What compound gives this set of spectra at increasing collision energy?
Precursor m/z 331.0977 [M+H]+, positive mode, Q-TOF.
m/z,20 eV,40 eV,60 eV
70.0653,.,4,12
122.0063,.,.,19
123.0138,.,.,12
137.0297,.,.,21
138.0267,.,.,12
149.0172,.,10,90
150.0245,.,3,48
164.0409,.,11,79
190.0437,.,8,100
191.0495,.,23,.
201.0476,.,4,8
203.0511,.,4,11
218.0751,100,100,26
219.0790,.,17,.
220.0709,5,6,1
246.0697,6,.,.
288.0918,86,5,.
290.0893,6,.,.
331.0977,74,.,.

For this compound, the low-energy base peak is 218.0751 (C11H12N3S+) and the high-energy base peak is 190.0437 (C9H8N3S+).
Fragments	288.0918 C13H14N5OS+, 218.0751 C11H12N3S+, 190.0437 C9H8N3S+, 150.0245 C7H6N2S+, 149.0172 C7H5N2S+, 70.0653 C4H8N+
Formula	C14H14N6O2S
Name	5-(1-{6-methylthieno[2,3-d]pyrimidin-4-yl}pyrrolidin-2-yl)-1,2,4-oxadiazole-3-carboxamide
Smiles	Cc1cc2c(N3CCCC3c3nc(C(N)=O)no3)ncnc2s1
